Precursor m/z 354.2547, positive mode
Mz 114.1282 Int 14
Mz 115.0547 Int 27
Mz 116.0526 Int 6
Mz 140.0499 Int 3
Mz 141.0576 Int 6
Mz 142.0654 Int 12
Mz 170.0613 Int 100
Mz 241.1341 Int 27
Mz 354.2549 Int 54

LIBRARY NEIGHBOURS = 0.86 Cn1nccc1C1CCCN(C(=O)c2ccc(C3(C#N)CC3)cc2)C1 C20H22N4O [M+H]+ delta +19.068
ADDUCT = [M+H]+
CANDIDATE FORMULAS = C22H31N3O (+2.0 ppm), C14H35N5O3S (+3.9 ppm), C15H28FN9 (+6.4 ppm), C18H37ClFNO2 (-6.4 ppm); 17 CHNOPSFCl formulas within 10 ppm
FORMULA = C22H31N3O
PRECURSOR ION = C22H32N3O+
FRAGMENTS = 241.1341 C15H17N2O+; 170.0613 C11H8NO+; 115.0547 C9H7+
GROUPS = amide; tertiary amine; nitrile; benzene ring; piperidine
SMILES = CCC1CCCN(C(C)(C)CNC(=O)c2ccc(C3(C#N)CC3)cc2)C1
INSTRUMENT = Bruker timsTOF Pro 2
COLLISION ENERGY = 20/40/60 eV combined
CCS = 200.5
